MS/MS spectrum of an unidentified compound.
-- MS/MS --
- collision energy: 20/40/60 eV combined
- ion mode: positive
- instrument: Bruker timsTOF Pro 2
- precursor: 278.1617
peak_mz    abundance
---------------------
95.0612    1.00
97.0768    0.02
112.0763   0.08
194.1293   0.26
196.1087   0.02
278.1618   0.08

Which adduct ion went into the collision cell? [M+H]+
Which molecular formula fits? C13H19N5O2
Enter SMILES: Cc1noc(C2C(C)OCCN2Cc2nccn2C)n1
